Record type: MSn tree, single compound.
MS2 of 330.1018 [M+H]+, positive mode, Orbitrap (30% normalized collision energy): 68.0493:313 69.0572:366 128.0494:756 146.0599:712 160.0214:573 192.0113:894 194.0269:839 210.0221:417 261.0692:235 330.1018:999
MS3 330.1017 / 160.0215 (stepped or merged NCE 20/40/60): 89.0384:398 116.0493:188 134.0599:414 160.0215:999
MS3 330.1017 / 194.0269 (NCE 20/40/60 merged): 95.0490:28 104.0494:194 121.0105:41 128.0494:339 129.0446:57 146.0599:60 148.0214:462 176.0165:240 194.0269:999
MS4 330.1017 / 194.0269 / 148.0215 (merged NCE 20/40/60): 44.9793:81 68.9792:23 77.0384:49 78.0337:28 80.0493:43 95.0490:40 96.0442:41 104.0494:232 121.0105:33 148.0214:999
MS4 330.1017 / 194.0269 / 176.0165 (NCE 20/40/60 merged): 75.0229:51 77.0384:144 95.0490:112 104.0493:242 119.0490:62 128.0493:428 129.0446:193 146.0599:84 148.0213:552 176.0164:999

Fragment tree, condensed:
C15H16N5O2S+, minus C6H8N4 gives C9H8NO2S+, minus CH2O2 gives C8H6NS+
C15H16N5O2S+, minus C6H8N4 gives C9H8NO2S+, minus H2O gives C9H6NOS+
FORMULA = C15H15N5O2S
SMILES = O=S(=O)(c1cccc2cccnc12)N1CCC(n2ccnn2)C1
